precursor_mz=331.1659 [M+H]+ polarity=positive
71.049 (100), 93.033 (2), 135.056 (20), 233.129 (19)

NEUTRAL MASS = 330.1580
CANDIDATE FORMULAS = C18H22N2O4 (+2.0 ppm), C14H26F3O3P (+4.4 ppm), C13H22F4N2O3 (+6.0 ppm); 47 CHNOPSFCl formulas within 10 ppm
FORMULA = C18H22N2O4
PRECURSOR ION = C18H23N2O4+
FRAGMENTS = 233.129 C13H17N2O2+, 135.056 C7H7N2O+, 71.049 C4H7O+
RDBE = 9
GROUPS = ester; benzene ring
SMILES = CC(C)(C)CC(=O)Oc1ccc(-c2noc(C3CCCO3)n2)cc1
NAME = 4-[5-(oxolan-2-yl)-1,2,4-oxadiazol-3-yl]phenyl 3,3-dimethylbutanoate
INSTRUMENT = Bruker timsTOF Pro 2
COLLISION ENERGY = stepped 20/40/60 eV
CCS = 190.9
